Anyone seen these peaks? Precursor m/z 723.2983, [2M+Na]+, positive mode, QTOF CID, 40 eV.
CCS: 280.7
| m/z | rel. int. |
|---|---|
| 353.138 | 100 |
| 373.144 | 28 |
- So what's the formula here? C20H19FN4O
- Major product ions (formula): 373.144 C20H19FN4NaO+
